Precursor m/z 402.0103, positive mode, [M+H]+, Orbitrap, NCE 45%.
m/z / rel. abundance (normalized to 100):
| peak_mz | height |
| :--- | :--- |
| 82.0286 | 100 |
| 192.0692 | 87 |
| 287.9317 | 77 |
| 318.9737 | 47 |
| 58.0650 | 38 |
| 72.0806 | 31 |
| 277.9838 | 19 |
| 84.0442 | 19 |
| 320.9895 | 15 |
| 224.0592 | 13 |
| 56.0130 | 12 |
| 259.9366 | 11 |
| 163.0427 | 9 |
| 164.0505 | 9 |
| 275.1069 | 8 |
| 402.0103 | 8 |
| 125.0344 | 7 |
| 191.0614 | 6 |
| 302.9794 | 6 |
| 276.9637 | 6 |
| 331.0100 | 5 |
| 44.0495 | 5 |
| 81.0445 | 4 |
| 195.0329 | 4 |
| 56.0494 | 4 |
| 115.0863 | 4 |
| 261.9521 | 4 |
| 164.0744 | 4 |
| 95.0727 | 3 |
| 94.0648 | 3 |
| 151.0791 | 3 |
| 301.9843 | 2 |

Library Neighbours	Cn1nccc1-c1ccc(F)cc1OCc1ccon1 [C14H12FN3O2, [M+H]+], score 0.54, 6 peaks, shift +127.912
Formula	C14H13FIN3O2
Precursor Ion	C14H14FIN3O2+
Neutral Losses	I (an iodine radical) to 275.1069
Smiles	CNc1cc(=O)n(C2CC2)c(=O)n1-c1ccc(I)cc1F
